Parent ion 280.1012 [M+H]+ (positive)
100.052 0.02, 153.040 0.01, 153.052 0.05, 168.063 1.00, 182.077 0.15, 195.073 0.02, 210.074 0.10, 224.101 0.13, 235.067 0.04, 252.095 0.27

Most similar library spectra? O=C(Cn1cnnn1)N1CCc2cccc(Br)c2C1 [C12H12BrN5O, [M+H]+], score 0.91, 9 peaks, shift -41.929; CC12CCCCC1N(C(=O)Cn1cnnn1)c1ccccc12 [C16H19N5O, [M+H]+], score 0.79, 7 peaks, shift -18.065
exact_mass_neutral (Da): 279.0932
Predicted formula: C12H11F2N5O
Total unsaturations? 9
Translate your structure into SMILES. O=C(Cn1cnnn1)N1CCc2c(F)ccc(F)c2C1
Which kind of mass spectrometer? Bruker timsTOF Pro 2
Energy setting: 20 eV
Collision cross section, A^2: 252.6
